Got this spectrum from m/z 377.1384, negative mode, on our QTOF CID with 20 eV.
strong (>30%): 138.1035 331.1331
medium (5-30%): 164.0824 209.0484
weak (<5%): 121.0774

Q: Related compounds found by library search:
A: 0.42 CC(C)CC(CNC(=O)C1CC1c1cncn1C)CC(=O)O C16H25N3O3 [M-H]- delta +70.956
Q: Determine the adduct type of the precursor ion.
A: [M+HCOO]-
Q: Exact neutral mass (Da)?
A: 332.1404
Q: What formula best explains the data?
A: C17H21ClN4O
Q: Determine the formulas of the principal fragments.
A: 331.1331 C17H20ClN4O-, 209.0484 C10H10ClN2O-, 164.0824 C8H10N3O-, 138.1035 C7H12N3-
Q: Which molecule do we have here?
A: 1-(4-chloro-2,3-dihydro-1H-inden-1-yl)-3-[1-(5-methyl-1H-pyrazol-3-yl)propan-2-yl]urea
Q: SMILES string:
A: Cc1cc(CC(C)NC(=O)NC2CCc3c(Cl)cccc32)n[nH]1
